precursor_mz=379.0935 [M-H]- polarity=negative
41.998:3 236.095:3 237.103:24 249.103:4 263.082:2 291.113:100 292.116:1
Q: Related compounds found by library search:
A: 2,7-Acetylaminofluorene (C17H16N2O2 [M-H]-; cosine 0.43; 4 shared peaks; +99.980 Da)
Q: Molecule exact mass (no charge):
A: 380.1008
Q: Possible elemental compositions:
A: C20H16N2O6 (-0.2 ppm), C15H17ClN6O4 (+2.1 ppm), C11H25ClN2O8S (-3.3 ppm); 81 CHNOPSFCl formulas within 5 ppm
Q: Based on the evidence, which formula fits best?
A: C20H16N2O6
Q: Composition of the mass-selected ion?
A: C20H15N2O6-
Q: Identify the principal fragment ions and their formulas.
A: 291.113 C18H15N2O2-; 249.103 C16H13N2O-; 237.103 C15H13N2O-; 236.095 C15H12N2O-; 41.998 CNO-
Q: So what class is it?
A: Benzene and substituted derivatives / Biphenyls and derivatives
Q: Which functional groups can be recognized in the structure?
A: carboxylic acid, amide, benzene ring
Q: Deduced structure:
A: O=C(O)C=CC(=O)Nc1ccc(-c2ccc(NC(=O)C=CC(=O)O)cc2)cc1
Q: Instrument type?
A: Orbitrap ID-X
Q: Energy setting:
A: 30% (normalized)
